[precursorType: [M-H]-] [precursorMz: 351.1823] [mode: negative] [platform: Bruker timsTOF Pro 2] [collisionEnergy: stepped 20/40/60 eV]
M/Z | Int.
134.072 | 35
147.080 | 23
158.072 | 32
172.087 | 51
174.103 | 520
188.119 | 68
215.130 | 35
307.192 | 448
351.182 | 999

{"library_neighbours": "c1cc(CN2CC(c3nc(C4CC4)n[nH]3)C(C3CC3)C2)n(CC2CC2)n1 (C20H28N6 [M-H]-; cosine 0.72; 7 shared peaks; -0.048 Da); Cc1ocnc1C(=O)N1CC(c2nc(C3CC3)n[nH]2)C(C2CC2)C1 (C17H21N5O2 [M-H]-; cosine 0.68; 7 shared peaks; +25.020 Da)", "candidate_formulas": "C12H25F5N4O2 (-0.5 ppm), C20H24N4O2 (-1.0 ppm), C16H20N10 (+6.6 ppm); 38 CHNOPSFCl formulas within 10 ppm", "formula": "C20H24N4O2", "fragments": "307.192 C19H23N4-, 215.130 C12H15N4-, 188.119 C11H14N3-, 174.103 C10H12N3-, 172.087 C10H10N3-", "neutral_losses": "CO2 (carbon dioxide) to 307.192", "smiles": "O=C(O)c1cccc(CN2CC(c3nc(C4CC4)n[nH]3)C(C3CC3)C2)c1"}
